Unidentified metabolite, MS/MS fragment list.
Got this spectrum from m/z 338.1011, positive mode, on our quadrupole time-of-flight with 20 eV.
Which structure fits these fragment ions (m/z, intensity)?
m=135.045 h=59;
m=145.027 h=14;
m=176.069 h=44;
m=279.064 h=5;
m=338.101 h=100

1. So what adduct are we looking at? [M+H]+
2. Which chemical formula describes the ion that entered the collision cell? C17H15F3NO3+
3. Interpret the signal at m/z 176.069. C8H9F3N+
4. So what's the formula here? C17H14F3NO3
5. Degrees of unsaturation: 10
6. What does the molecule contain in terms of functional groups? amide; benzene ring; aryl fluoride
7. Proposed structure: CN(Cc1cc(F)c(F)c(F)c1)C(=O)Cc1ccc2c(c1)OCO2
8. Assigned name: 2-(1,3-dioxaindan-5-yl)-N-methyl-N-[(3,4,5-trifluorophenyl)methyl]acetamide
